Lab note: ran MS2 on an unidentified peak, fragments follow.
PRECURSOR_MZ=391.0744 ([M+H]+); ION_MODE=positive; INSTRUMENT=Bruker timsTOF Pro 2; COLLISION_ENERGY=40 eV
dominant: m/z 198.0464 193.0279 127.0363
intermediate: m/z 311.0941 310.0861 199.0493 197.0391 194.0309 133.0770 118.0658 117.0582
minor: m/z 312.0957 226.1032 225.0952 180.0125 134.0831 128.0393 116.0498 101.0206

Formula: C16H14F4N2O3S. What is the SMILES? NS(=O)(=O)c1ccc2c(c1)N(Cc1c(F)cccc1OC(F)(F)F)CC2.
